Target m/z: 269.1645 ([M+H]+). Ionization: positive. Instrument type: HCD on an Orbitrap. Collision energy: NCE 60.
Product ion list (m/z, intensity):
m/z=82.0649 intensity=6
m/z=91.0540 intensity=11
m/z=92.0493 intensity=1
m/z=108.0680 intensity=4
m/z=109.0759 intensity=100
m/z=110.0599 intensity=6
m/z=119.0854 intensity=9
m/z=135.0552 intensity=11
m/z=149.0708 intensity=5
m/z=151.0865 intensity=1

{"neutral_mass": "268.1576", "precursor_ion": "C17H21N2O+", "fragments": "135.0552 C7H7N2O+; 119.0854 C9H11+; 109.0759 C6H9N2+", "formula": "C17H20N2O", "rdbe": "9", "groups": "amide; benzene ring; pyridine", "smiles": "Cc1ccncc1NC(=O)CC(C)(C)c1ccccc1"}
